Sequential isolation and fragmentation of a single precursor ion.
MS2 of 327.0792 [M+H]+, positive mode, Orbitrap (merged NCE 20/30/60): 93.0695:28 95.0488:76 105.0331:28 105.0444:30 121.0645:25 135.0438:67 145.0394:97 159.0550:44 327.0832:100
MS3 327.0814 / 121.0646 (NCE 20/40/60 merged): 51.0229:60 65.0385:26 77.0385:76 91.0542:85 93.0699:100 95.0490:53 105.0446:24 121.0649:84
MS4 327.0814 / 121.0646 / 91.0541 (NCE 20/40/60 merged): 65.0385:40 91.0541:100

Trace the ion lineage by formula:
C17H15N2O3S+, minus C9H6N2O2S gives C8H9O+, minus CH2O gives C7H7+
1. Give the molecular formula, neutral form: C17H14N2O3S
2. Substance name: 1-(2-hydroxy-5-methylphenyl)-2-[(5-phenyl-1,3,4-oxadiazol-2-yl)sulfanyl]ethanone
3. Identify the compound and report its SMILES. Cc1ccc(O)c(C(=O)CSc2nnc(-c3ccccc3)o2)c1
